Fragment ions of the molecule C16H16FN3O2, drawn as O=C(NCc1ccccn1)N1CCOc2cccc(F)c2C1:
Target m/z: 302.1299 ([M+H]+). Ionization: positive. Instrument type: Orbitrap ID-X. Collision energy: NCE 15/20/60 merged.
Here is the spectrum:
{[92.0491,8.0] C6H6N+; [110.0596,74.4]; [123.0600,9.8] C8H8F+; [135.0552,100.0] C7H7N2O+; [168.0820,11.2] C9H11FNO+; [302.1303,10.3] C16H17FN3O2+}
